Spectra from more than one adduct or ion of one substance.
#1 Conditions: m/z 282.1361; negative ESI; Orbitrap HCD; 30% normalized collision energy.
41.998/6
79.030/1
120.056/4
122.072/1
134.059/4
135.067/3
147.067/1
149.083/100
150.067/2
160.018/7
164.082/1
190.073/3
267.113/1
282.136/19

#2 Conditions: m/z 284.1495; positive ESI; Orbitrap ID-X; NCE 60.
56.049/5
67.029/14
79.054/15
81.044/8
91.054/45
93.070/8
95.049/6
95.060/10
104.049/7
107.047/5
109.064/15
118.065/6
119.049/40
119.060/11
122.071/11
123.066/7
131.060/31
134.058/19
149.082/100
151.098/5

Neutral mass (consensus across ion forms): 283.1434 from 282.1361 as [M-H]-, 283.1422 from 284.1495 as [M+H]+
Suggest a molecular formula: C15H17N5O
Annotate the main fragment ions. from the [M+H]+ precursor, 149.082 C7H9N4+; 134.058 C6H6N4+; 119.049 C8H7O+; 91.054 C7H7+; 79.054 C6H7+
Translate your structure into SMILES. N(C(=O)c1ccc(C)cc1)c1[nH]nc2c1c(CC)nn2C
